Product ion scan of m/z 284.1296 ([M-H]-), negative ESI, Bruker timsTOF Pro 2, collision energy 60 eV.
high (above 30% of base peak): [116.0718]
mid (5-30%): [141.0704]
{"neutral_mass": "285.1365", "formula": "C17H19NO3", "fragments": "141.0704 C11H9-, 116.0718 C5H10NO2-", "groups": "carboxylic acid, amide, benzene ring", "name": "(2S)-3-methyl-2-[2-(naphthalen-1-yl)acetamido]butanoic acid", "smiles": "CC(C)C(NC(=O)Cc1cccc2ccccc12)C(=O)O"}
